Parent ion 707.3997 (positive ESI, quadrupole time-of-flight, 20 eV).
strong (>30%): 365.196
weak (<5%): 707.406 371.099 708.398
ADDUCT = [2M+Na]+
NEUTRAL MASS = 342.2056
FORMULA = C19H26N4O2
FRAGMENTS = 365.196 C19H26N4NaO2+
